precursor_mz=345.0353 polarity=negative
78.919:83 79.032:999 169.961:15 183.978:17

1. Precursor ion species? [M-H]-
2. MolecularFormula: C15H15BrN4O
3. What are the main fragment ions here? 79.032 C4H3N2-; 78.919 Br-
4. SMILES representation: O=C(NC1CCN(c2ccc(Br)cc2)C1)c1ccnnc1
5. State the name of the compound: N-[1-(4-bromophenyl)pyrrolidin-3-yl]pyridazine-4-carboxamide
6. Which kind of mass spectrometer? Bruker timsTOF Pro 2
7. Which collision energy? 60 eV
8. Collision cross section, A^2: 177.3
